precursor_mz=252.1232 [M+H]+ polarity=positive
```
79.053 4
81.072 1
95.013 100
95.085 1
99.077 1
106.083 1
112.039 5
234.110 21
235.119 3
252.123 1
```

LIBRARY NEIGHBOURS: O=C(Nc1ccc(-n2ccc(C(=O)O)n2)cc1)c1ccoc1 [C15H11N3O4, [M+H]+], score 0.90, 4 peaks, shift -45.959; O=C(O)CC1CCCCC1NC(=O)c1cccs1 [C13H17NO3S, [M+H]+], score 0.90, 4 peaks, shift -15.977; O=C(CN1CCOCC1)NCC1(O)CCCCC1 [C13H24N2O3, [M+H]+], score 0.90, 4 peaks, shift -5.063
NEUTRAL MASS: 251.1158
FORMULA: C13H17NO4
FRAGMENTS: 234.110 C13H16NO3+, 112.039 C5H6NO2+, 95.013 C5H3O2+
NEUTRAL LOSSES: H2O (water) to 234.110
SMILES: O=C(O)CC1CCCCC1NC(=O)c1ccco1
NAME: 2-[(1S,2S)-2-(furan-2-amido)cyclohexyl]acetic acid
INSTRUMENT: Bruker timsTOF Pro 2
COLLISION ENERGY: stepped 20/40/60 eV
CCS: 153.8
